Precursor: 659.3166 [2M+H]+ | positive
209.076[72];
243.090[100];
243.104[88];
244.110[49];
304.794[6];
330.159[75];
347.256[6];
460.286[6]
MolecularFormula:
C18H20FN3O2
Any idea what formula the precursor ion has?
C36H41F2N6O4+
Unsaturation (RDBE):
10
Compound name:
1-(4-fluorophenyl)-3-(morpholine-4-carbonyl)-4,5,6,7-tetrahydro-1H-indazole
Suggested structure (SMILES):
c12c(C(=O)N3CCOCC3)nn(-c3ccc(F)cc3)c1CCCC2
Which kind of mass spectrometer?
Bruker timsTOF Pro 2
Energy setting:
60 eV
Collision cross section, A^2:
240.8
